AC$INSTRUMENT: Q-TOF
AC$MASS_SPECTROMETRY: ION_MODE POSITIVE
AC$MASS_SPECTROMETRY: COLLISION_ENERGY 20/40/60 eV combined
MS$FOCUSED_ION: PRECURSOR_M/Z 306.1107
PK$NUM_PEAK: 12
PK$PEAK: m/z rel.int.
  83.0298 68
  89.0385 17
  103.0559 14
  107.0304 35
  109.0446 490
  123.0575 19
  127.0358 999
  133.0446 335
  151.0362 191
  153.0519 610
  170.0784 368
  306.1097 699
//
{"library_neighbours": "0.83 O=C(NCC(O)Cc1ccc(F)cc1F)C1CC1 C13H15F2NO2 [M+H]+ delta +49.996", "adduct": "[M+H-H2O]+", "candidate_formulas": "C17H16F3NO2 (+2.1 ppm), C12H17ClF3N5 (+4.7 ppm), C17H19F2NOS (-4.8 ppm), C14H17N3O6 (+7.0 ppm), C20H13N5 (-9.6 ppm); 56 CHNOPSFCl formulas within 10 ppm", "formula": "C17H16F3NO2", "precursor_ion": "C17H15F3NO+", "fragments": "133.0446 C9H6F+, 127.0358 C7H5F2+, 109.0446 C7H6F+", "groups": "amide; alcohol; benzene ring; aryl fluoride", "smiles": "Fc1cc(F)ccc1CC(O)CNC(=O)Cc1ccccc1F"}
